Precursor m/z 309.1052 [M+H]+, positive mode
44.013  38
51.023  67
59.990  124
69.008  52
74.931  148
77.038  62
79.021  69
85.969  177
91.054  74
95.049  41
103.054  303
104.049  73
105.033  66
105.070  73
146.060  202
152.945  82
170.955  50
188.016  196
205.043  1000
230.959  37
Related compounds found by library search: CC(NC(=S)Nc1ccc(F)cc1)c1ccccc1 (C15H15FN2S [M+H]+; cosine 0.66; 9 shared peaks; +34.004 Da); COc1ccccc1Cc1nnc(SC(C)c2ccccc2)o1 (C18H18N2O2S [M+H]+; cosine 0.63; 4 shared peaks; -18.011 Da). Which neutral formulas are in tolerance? C18H16N2OS (-1.3 ppm), C10H18ClFN6S (-2.3 ppm), C14H19ClF2O3 (-3.7 ppm), C11H18F5O2P (+4.8 ppm); 26 CHNOPSFCl formulas within 5 ppm. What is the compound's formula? C18H16N2OS. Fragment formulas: 205.043 C10H9N2OS+; 188.016 C10H6NOS+; 105.070 C8H9+; 103.054 C8H7+; 91.054 C7H7+; 77.038 C6H5+. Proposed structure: CC(Sc1nc(=O)cc(-c2ccccc2)[nH]1)c1ccccc1. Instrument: Orbitrap ID-X, MSn scans merged into one pseudo-MS2. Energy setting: merged NCE 15/20/40/60.
